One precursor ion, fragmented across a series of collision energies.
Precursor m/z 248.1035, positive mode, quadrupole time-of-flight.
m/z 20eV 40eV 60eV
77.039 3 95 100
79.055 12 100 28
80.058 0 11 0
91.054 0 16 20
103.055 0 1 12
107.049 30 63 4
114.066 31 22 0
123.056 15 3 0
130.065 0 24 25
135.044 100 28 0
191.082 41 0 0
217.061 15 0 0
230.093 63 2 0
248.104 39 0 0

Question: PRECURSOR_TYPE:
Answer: [M+H]+
Question: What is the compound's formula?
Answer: C12H13N3O3
Question: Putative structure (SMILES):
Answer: CNC(=O)Cc1noc(C2CC2c2ccco2)n1
